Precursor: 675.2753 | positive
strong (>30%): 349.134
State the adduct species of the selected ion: [2M+Na]+. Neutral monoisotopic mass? 326.1442. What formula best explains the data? C16H20F2N2O3. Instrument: Bruker timsTOF Pro 2. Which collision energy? 40 eV. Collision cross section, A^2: 244.6.
